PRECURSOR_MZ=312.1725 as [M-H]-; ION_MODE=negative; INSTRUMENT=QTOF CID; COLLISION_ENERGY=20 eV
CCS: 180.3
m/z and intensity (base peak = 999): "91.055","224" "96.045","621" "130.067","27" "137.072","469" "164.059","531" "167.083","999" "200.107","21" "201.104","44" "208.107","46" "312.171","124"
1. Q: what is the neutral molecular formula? C18H23N3O2
2. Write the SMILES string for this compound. CCN(CCc1ccccc1)C(=O)Nc1c(C)noc1C1CC1
3. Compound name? 3-(5-cyclopropyl-3-methyl-1,2-oxazol-4-yl)-1-ethyl-1-(2-phenylethyl)urea
